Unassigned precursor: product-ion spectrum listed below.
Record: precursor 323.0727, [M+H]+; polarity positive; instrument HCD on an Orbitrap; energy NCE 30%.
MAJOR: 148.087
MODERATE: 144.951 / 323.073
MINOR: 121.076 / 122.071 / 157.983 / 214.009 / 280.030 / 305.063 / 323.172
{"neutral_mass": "322.0655", "precursor_ion": "C14H16ClN4OS+", "fragments": "214.009 C9H9ClNOS+; 148.087 C8H10N3+; 144.951 C5H2ClOS+", "formula": "C14H15ClN4OS", "rdbe": "9", "groups": "amide; thiophene; aryl chloride", "smiles": "Cc1ccc(N2CC(N(C)C(=O)c3ccc(Cl)s3)C2)nn1"}
